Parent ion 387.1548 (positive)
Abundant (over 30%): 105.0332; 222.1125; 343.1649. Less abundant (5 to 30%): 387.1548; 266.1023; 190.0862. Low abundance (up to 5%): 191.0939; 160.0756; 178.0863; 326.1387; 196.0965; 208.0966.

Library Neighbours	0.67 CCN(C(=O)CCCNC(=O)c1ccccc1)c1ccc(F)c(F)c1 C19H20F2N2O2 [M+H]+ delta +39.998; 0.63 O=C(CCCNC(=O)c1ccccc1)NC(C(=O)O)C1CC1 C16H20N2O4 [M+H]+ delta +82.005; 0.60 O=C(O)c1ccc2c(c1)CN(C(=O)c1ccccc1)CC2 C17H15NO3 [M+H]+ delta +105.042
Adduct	[M+H]+
Formula	C20H22N2O6
Fragments	343.1649 C19H23N2O4+, 222.1125 C12H16NO3+, 105.0332 C7H5O+
Diagnostic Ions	105.0332 = benzoyl
Smiles	COc1cc(N2CC(CNC(=O)c3ccccc3)OC2=O)cc(OC)c1OC
Instrument	Orbitrap ID-X
Collision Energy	20% (normalized)
